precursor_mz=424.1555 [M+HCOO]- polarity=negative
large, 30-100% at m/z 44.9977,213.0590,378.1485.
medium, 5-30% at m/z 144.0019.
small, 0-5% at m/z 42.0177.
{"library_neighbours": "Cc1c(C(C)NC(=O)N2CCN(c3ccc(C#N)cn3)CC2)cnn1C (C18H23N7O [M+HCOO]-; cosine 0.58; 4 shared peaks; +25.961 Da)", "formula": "C18H23ClFN5O", "fragments": "378.1485 C18H22ClFN5O-; 144.0019 C6H4ClFN-", "rdbe": "9", "smiles": "CC(C)Cn1cc(NC(=O)N2CCN(c3ccc(F)cc3Cl)CC2)cn1", "instrument": "Orbitrap ID-X, MSn scans merged into one pseudo-MS2", "collision_energy": "NCE 15/20/40/60 merged"}
